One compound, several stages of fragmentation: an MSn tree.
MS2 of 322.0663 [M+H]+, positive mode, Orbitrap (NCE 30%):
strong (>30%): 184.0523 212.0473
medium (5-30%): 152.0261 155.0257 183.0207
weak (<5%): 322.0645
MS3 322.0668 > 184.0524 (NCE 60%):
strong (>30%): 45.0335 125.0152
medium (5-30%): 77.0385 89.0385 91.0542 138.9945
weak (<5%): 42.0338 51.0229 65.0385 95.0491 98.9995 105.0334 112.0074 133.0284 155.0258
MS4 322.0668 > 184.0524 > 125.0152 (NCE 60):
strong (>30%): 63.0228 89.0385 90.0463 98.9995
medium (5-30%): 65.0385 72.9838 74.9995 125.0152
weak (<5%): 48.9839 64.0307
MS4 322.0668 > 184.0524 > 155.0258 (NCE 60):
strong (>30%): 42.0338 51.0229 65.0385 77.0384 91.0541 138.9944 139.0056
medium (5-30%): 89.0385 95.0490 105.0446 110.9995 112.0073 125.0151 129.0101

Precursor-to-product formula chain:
C16H17ClNO2S+ -(C7H6OS)-> C9H11ClNO+ -(C2H5NO)-> C7H6Cl+
C16H17ClNO2S+ -(C7H6OS)-> C9H11ClNO+ -(CH3N)-> C8H8ClO+
Q: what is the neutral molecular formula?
C16H16ClNO2S
Give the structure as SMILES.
COC(=O)C(c1ccccc1Cl)N1CCc2ccsc2C1
